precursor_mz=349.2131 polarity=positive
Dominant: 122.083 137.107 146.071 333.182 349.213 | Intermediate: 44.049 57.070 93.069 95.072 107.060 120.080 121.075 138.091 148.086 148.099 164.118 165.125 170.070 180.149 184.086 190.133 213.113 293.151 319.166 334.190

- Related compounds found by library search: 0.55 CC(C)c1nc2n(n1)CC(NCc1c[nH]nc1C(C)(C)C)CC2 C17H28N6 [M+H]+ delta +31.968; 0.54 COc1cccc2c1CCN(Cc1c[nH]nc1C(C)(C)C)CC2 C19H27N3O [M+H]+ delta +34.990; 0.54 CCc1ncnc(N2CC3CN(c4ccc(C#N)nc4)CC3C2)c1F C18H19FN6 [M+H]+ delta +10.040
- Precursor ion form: [M+H]+
- Which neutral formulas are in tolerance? C12H28N8O2S (+0.7 ppm), C20H24N6 (-1.2 ppm), C17H30F2N2OS (+3.3 ppm); 13 CHNOPSFCl formulas within 5 ppm
- Best-fit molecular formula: C20H24N6
- Key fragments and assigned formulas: 333.182 C19H21N6+; 137.107 C8H13N2+; 122.083 C7H10N2+
- Resolved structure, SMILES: CC(C)(C)c1ccc(N2CC3CN(c4ccc(C#N)nc4)CC3C2)nn1
- Which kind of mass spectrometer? Orbitrap ID-X
- Energy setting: NCE 60
